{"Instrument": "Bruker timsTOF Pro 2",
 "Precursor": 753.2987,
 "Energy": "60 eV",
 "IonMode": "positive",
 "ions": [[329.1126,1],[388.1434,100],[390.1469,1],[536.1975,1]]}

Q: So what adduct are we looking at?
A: [2M+Na]+
Q: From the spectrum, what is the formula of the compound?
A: C18H21F2N3O3
Q: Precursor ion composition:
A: C36H42F4N6NaO6+
